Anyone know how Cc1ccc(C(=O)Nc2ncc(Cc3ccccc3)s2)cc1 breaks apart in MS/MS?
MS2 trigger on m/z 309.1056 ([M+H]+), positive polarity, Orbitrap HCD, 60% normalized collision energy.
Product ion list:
> 65.038  2.0
> 91.054  25.5
> 109.065  13.5
> 119.049  100.0
> 119.060  21.9
